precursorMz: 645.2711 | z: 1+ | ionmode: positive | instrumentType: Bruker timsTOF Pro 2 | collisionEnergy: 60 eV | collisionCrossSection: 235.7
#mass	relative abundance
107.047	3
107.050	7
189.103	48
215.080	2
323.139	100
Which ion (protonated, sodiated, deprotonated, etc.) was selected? [2M+H]+. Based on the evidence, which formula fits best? C19H18N2O3. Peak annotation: 323.139 C19H19N2O3+; 189.103 C11H13N2O+; 107.050 C7H7O+. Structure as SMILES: Cc1coc(-c2ccc(C)c(NC(=O)Cc3cccc(O)c3)c2)n1.
